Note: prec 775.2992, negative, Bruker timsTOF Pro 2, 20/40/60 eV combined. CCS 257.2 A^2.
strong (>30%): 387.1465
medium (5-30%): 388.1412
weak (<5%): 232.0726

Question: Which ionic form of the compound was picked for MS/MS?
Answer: [2M-H]-
Question: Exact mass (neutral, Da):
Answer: 388.1535
Question: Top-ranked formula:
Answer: C22H20N4O3
Question: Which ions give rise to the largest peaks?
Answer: 387.1465 C22H19N4O3-
Question: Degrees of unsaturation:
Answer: 15
Question: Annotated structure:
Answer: CCn1c(=O)[nH]c2cc(C(=O)NCCc3ccc4ccccc4n3)ccc2c1=O
